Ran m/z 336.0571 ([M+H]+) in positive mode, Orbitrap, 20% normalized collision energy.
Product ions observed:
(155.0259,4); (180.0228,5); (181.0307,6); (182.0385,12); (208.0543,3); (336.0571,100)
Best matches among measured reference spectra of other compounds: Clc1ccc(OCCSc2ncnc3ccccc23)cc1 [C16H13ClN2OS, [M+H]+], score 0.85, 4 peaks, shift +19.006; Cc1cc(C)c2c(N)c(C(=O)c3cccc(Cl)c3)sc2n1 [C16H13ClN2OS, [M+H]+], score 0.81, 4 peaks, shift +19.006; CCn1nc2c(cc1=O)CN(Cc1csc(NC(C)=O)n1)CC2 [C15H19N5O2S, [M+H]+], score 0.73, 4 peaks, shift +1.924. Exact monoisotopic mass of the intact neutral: 335.0495. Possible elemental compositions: C15H14ClN3O2S (+0.9 ppm), C23H10ClN (-1.1 ppm), C9H15F2NO8S (+3.5 ppm); 46 CHNOPSFCl formulas within 5 ppm. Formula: C15H14ClN3O2S. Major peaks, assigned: 208.0543 C9H10N3OS+, 182.0385 C7H8N3OS+, 180.0228 C7H6N3OS+, 155.0259 C8H8ClO+. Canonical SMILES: O(CCSc1nnc(-c2ccco2)n1C)c1ccc(Cl)cc1. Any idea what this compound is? 3-{[2-(4-chlorophenoxy)ethyl]sulfanyl}-5-(2-furyl)-4-methyl-4H-1,2,4-triazole.
